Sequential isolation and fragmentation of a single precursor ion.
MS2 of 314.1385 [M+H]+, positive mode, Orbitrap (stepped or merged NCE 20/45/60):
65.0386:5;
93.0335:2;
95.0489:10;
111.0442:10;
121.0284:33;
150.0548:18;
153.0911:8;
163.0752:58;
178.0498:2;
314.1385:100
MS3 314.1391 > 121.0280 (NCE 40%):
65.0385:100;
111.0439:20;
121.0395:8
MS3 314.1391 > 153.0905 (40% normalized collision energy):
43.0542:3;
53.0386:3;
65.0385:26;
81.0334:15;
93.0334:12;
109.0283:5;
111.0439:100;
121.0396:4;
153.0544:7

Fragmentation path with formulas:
C18H20NO4+ -(C11H15NO2)-> C7H5O2+
Q: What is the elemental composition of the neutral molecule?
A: C18H19NO4
Q: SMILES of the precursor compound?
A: CCCOc1cccc(C(=O)Nc2ccc3c(c2)OCCO3)c1
